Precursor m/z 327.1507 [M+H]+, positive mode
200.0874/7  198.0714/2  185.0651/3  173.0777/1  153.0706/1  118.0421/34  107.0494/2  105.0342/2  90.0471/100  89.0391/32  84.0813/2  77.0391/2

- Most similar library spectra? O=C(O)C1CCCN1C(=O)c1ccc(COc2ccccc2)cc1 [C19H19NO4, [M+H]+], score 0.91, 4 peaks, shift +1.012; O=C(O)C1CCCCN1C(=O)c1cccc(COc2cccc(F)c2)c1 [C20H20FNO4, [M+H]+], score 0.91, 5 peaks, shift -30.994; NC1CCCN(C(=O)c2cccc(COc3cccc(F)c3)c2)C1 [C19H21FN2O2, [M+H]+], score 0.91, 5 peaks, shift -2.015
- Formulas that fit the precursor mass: C19H19FN2O2 (+1.1 ppm), C11H20F6N2O2 (+1.6 ppm), C13H24ClFN2O4 (+7.9 ppm), C17H18F4N2 (+8.6 ppm), C11H20F2N4O5 (+10.0 ppm); 42 CHNOPSFCl formulas within 10 ppm
- Which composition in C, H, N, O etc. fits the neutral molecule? C19H19FN2O2
- Assign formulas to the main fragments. 200.0874 C13H11FN+; 185.0651 C12H8FN+; 89.0391 C7H5+
- Hydrogen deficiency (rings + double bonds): 11
- Which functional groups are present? amide, lactam, benzene ring, aryl fluoride
- Structure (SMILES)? c1cc(CN2CCCCC2=O)ccc1C(=O)Nc1ccc(F)cc1
- Which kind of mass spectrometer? Bruker timsTOF Pro 2
- Energy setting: 60 eV
- CCS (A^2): 189.8
